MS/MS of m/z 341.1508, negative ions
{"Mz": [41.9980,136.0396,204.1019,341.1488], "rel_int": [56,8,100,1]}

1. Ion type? [M-H]-
2. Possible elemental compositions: C19H22N2O4 (+0.3 ppm), C11H24ClFN6O3 (-0.5 ppm), C12H19F5N6 (-3.1 ppm), C22H21F3 (-4.3 ppm), C13H31N2O2PS2 (+4.7 ppm); 29 CHNOPSFCl formulas within 5 ppm
3. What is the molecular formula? C19H22N2O4
4. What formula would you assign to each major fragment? 41.9980 CNO-
5. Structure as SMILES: c1c(NC(=O)NCC(C)(O)CCc2ccccc2)ccc2c1OCO2
6. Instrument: Orbitrap ID-X
7. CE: 20% (normalized)
